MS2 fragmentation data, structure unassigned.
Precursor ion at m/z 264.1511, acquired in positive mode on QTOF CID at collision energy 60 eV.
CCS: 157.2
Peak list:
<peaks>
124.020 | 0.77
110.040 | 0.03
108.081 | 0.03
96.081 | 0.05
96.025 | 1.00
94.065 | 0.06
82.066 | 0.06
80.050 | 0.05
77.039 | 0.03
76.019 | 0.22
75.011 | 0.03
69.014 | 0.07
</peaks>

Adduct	[M+H]+
Neutral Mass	263.1434
Precursor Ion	C14H19FN3O+
Fragments	124.020 C6H3FNO+, 96.081 C6H10N+, 96.025 C5H3FN+, 94.065 C6H8N+, 82.066 C5H8N+
Formula	C14H18FN3O
Rdbe	7
Groups	amide; tertiary amine; pyridine; pyrrolidine; aryl fluoride
Smiles	CN1C2CCC1CN(C(=O)c1ccncc1F)CC2
